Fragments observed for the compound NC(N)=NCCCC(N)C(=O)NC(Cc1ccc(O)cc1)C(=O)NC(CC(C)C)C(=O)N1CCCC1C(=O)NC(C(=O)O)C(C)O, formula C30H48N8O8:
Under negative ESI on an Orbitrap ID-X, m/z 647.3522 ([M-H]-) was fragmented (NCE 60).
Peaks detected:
**+++, above 30% of base peak** 171.0766 119.0495 130.0978 127.0869
**++, 5-30%** 187.1188 114.0554 74.0241 172.1193 209.1285 170.0929 240.1711 214.1228 157.0527 155.0932 125.0716 229.1405 258.1128 153.1020 201.1347 113.0715
